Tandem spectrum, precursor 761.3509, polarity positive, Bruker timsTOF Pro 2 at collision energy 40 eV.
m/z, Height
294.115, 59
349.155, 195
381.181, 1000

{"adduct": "[2M+H]+", "formula": "C22H24N2O4", "precursor_ion": "C44H49N4O8+", "fragments": "381.181 C22H25N2O4+, 349.155 C21H21N2O3+, 294.115 C18H16NO3+", "groups": "amide; lactam; methoxy; benzene ring", "smiles": "c1c(NC(=O)C2CC(=O)N(CCOC)C2)cccc1-c1ccc2c(c1)CCO2"}
